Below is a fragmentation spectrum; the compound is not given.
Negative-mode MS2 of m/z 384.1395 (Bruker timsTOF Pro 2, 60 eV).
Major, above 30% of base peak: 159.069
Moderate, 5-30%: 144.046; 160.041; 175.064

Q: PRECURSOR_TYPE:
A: [M-H]-
Q: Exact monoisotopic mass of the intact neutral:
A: 385.1460
Q: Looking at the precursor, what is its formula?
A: C20H22N3O3S-
Q: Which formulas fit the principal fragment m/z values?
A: 159.069 C10H9NO-; 144.046 C9H6NO-
Q: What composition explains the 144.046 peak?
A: C9H6NO-
Q: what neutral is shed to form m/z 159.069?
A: C10H13N2O2S
Q: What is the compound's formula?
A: C20H23N3O3S
Q: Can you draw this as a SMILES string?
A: CN1CCN(S(=O)(=O)c2ccc3c(c2)C(C)(C)C(=O)N3)c2ccccc2C1
Q: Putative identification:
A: 3,3-dimethyl-5-[(4-methyl-2,3,4,5-tetrahydro-1H-1,4-benzodiazepin-1-yl)sulfonyl]-2,3-dihydro-1H-indol-2-one
